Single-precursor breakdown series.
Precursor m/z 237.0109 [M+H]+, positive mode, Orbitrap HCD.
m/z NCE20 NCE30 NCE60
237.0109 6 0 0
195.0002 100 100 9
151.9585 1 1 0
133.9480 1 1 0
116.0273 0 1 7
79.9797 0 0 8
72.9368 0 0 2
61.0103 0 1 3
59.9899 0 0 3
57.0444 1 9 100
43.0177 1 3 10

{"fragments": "195.0002 C3H7N4O2S2+; 43.0177 C2H3O+", "formula": "C5H8N4O3S2", "class": "Organoheterocyclic compounds > Azoles > Thiadiazoles", "smiles": "CC(=O)N=c1sc(S(N)(=O)=O)nn1C", "name": "methazolamide"}
